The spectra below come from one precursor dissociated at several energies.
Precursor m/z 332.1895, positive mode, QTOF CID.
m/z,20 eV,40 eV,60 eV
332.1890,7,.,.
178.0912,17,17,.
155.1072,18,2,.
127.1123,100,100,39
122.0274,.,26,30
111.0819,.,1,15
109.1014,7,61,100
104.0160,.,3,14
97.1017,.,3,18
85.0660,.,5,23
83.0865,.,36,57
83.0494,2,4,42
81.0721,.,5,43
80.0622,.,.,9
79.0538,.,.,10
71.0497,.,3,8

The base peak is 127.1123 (C8H15O+) when the collision energy is low and 109.1014 (C8H13+) when it is high.
ADDUCT: [M+H]+
FORMULA: C16H29NO4S
SMILES: CC(C)(C(=O)N1CCC(C)(C)S(=O)(=O)CC1)C1CCOCC1
